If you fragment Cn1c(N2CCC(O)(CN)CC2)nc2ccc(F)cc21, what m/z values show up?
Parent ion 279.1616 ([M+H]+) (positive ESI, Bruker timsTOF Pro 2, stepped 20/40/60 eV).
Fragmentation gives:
**over 30%** 279.1620 [C14H20FN4O+]; 261.1513 [C14H18FN4+]; 178.0779 [C9H9FN3+]
**5 to 30%** 244.1249 [C14H15FN3+]; 232.1246 [C13H15FN3+]; 230.1093 [C13H13FN3+]; 166.0778 [C8H9FN3+]; 151.0614; 150.0587 [C8H7FN2+]; 149.0514 [C8H6FN2+]; 137.0513 [C7H6FN2+]; 96.0812 [C6H10N+]
Ion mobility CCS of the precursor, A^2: 162.8
